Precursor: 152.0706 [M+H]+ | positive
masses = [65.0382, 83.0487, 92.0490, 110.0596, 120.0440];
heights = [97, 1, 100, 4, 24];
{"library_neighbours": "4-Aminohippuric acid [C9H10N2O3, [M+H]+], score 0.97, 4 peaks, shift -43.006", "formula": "C8H9NO2", "name": "Methyl anthranilate", "smiles": "c1cccc(C(=O)OC)c1N", "reported_from": "Brassica rapa", "instrument": "Orbitrap ID-X", "collision_energy": "NCE 60%"}
